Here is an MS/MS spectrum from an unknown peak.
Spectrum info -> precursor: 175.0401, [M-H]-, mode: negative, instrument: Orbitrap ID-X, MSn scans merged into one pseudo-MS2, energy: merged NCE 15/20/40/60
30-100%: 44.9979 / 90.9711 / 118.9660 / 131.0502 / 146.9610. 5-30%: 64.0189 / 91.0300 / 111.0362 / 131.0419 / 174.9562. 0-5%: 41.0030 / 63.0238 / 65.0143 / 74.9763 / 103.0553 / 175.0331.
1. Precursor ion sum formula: C10H7O3-
2. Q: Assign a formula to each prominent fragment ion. 131.0502 C9H7O-; 44.9979 CHO2-
3. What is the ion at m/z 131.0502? C9H7O-
4. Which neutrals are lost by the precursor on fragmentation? CO2 (carbon dioxide) to 131.0502
5. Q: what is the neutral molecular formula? C10H8O3
6. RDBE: 7
7. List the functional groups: carboxylic acid, benzene ring, furan
8. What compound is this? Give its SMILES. Cc1c(C(=O)O)oc2ccccc12
